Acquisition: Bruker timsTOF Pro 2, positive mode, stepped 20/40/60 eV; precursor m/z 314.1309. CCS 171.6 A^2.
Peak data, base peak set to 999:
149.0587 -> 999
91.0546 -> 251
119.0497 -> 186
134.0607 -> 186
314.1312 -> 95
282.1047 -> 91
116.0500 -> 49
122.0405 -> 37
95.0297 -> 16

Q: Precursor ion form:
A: [M+H]+
Q: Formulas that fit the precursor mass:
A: C12H19F4N3S (+0.1 ppm), C10H16FN9S (+0.9 ppm), C17H16FN3O2 (+3.1 ppm), C17H19N3OS (-4.0 ppm), C15H24NO2PS (-9.3 ppm); 37 CHNOPSFCl formulas within 10 ppm
Q: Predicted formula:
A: C17H16FN3O2
Q: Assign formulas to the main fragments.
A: 282.1047 C16H13FN3O+, 149.0587 C9H9O2+, 119.0497 C8H7O+, 116.0500 C8H6N+, 91.0546 C7H7+
Q: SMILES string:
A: COCc1ccccc1C(=O)NCc1nc2cc(F)ccc2[nH]1
